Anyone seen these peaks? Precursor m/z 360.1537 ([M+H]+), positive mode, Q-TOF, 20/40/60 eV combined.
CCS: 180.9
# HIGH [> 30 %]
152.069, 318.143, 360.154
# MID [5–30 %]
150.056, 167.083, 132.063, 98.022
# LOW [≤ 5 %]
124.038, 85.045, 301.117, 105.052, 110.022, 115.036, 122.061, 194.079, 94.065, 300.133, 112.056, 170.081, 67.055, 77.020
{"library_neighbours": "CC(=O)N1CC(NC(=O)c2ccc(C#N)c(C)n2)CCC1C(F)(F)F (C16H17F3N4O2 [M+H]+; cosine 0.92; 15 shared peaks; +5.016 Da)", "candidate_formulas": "C11H18FN9O4 (-0.4 ppm), C16H20F3N3O3 (+2.1 ppm), C13H21N5O7 (+6.5 ppm); 72 CHNOPSFCl formulas within 10 ppm", "formula": "C16H20F3N3O3", "fragments": "318.143 C14H19F3N3O2+; 152.069 C6H9F3N+; 132.063 C6H8F2N+", "smiles": "CC(=O)N1CC(NC(=O)c2coc(CC3CC3)n2)CCC1C(F)(F)F"}
